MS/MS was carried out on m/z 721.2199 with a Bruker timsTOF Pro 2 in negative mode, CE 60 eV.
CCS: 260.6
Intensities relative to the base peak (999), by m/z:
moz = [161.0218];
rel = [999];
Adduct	[2M-H]-
Formula	C16H18F3NO5
Fragments	161.0218 C7H4F3O-
Smiles	O=C(O)CN(C(=O)COc1ccc(C(F)(F)F)cc1)C1CCOCC1
Name	2-[N-(oxan-4-yl)-2-[4-(trifluoromethyl)phenoxy]acetamido]acetic acid
